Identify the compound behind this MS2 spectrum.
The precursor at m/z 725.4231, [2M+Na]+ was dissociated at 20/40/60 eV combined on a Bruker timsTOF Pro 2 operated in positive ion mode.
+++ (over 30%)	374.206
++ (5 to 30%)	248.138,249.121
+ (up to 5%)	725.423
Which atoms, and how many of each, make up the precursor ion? C36H58N6NaO8+
Note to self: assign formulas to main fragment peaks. 374.206 C18H29N3NaO4+; 249.121 C11H18N2NaO3+; 248.138 C11H19N3NaO2+
Which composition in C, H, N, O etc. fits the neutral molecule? C18H29N3O4
SMILES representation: O=C(NC1(C(=O)O)CCCCC1)C1CCCN(C(=O)N2CCCC2)C1
